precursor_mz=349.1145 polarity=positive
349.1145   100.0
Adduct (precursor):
[M+H]+
Which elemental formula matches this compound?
C21H14F2N2O
Report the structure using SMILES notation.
Cc1ccccc1-c1c2nccc(-c3ccc(F)cc3F)c2cc[n+]1[O-]
Substance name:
p38 MAPK-IN-1
MS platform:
Orbitrap ID-X
CE:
NCE 20%
